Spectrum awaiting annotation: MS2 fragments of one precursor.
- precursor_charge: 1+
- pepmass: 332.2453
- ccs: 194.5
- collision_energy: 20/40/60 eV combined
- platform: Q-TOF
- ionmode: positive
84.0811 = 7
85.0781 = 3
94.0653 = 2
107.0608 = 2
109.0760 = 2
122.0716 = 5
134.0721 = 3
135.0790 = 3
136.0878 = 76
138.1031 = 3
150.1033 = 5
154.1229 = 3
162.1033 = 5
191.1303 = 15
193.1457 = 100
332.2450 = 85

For [M+H]+ the neutral molecule weighs 332.2453 - 1.0073 = 331.2380.
8 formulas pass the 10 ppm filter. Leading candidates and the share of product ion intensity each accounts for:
C15H30FN5O2 -1.0 ppm, 91%
C18H29N5O +2.5 ppm, 100%
C16H34N3O2P -2.5 ppm, 58%
Formula C18H29N5O matches the most product ion signal (+2.5 ppm, 7 rings plus double bonds).
Formulas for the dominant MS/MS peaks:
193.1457 C10H17N4+, loss of C8H13NO
191.1303 C10H15N4+, loss of C8H15NO
150.1033 C8H12N3+, loss of C10H18N2O
136.0878 C7H10N3+, loss of C11H20N2O
84.0811 C5H10N+, loss of C13H20N4O
Give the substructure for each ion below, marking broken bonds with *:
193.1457 *Cc1cnc(N2CCN(C)CC2)nc1
191.1303 *Cc1cnc(N2CCN(C)CC2)nc1
84.0811 *CCN(C)CC*
Record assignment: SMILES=C1CN(c2ncc(CN3CCOC4(CCCC4)C3)cn2)CCN1C; formula=C18H29N5O
